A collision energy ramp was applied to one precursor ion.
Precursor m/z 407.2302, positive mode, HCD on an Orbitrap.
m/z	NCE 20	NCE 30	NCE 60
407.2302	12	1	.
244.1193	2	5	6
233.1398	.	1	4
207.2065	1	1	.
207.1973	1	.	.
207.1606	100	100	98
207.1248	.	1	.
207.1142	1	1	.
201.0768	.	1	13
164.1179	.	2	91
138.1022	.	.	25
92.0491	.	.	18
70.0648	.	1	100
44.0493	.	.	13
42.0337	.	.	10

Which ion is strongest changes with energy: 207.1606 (C11H19N4+) at the low end, 70.0648 (C4H8N+) at the high end.
1. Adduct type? [M+H]+
2. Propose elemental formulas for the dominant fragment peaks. 207.1606 C11H19N4+, 201.0768 C10H9N4O+, 164.1179 C9H14N3+, 138.1022 C7H12N3+, 92.0491 C6H6N+, 70.0648 C4H8N+, 44.0493 C2H6N+, 42.0337 C2H4N+
3. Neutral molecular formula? C21H26N8O
4. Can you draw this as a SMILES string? CC1c2nnc(C3CCCC3)n2CCN1C(=O)Nc1ccn(Cc2ccncc2)n1
